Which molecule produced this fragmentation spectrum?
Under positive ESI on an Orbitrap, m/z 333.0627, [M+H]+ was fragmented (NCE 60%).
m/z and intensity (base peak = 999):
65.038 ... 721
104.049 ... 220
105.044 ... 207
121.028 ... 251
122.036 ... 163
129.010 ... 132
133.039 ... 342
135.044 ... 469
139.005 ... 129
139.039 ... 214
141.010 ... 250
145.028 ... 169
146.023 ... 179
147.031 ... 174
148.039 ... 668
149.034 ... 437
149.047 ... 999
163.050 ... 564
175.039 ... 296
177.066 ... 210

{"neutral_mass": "332.0564", "formula": "C16H13ClN2O4", "smiles": "O=C(COc1cccc(Cl)c1)NN=Cc1ccc2c(c1)OCO2"}
